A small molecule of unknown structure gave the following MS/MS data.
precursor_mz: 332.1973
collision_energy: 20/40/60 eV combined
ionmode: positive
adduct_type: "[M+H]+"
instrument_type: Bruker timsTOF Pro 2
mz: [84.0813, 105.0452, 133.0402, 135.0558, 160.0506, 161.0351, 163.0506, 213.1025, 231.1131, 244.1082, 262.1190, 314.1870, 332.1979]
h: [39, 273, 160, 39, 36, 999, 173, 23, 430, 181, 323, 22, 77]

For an [M+H]+ ion, the uncharged species has mass 332.1973 - 1.0073 = 331.1900 Da.
24 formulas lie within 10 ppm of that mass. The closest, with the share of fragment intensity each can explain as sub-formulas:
C11H25N9OS -0.8 ppm, 63%
C18H25N3O3 +1.3 ppm, 100%
C15H29ClF3NO +3.2 ppm, 72%
C13H26ClN7O +3.9 ppm, 80%
C12H26N7O2P +4.4 ppm, 49%
The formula C18H25N3O3 best accounts for the observed fragments, at +1.3 ppm and RDBE 8.
Annotated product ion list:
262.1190 C13H16N3O3+, loss of C5H10
244.1082 C13H14N3O2+, loss of C5H12O
231.1131 C13H15N2O2+, loss of C5H11NO
163.0506 C8H7N2O2+, loss of C10H19NO
161.0351 C8H5N2O2+, loss of C10H21NO
133.0402 C7H5N2O+, loss of C11H21NO2
105.0452 C6H5N2+, loss of C12H21NO3
These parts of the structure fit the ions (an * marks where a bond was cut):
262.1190 *n1c(=O)[nH]c2cccc(C(=O)NCC3CC(O)C3)c21
244.1082 *NC(=O)c1cccc2[nH]c(=O)n(CC(C)(C)C)c12
231.1131 *C(=O)c1cccc2[nH]c(=O)n(CC(C)(C)C)c12
163.0506 *C(=O)c1cccc2[nH]c(=O)n(*)c12
Final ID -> CC(C)(C)Cn1c(=O)[nH]c2cccc(C(=O)NCC3CC(O)C3)c21 | C18H25N3O3
